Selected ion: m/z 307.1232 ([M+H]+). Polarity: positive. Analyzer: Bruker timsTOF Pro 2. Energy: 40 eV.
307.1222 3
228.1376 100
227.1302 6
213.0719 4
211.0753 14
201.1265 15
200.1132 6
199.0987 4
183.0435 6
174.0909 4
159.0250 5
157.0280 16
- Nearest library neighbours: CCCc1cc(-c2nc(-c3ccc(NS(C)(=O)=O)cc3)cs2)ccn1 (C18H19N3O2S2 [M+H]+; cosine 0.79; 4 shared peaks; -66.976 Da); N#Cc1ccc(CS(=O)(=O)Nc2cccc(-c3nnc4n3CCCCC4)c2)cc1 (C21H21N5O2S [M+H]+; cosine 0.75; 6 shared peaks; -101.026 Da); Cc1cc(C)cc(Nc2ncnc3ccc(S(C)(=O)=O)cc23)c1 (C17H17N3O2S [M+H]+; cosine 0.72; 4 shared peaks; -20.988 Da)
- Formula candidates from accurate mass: C9H21F3N4S2 (-0.2 ppm), C14H18N4O2S (+2.9 ppm), C9H19ClN8S (+5.7 ppm), C11H22N4O2S2 (-8.1 ppm), C11H19F5N2S (-9.8 ppm); 43 CHNOPSFCl formulas within 10 ppm
- Formula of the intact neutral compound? C14H18N4O2S
- Write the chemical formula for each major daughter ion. 227.1302 C13H15N4+, 199.0987 C11H11N4+
- What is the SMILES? CS(=O)(=O)Nc1cccc(-c2nnc3n2CCCCC3)c1
